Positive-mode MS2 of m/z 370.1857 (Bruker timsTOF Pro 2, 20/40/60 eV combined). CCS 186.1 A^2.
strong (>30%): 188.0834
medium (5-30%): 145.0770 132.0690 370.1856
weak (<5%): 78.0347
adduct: [M+H]+
formula: C17H22F3N5O
smiles: CC(N1CCN(C(=O)NCCc2cn3ccccc3n2)CC1)C(F)(F)F
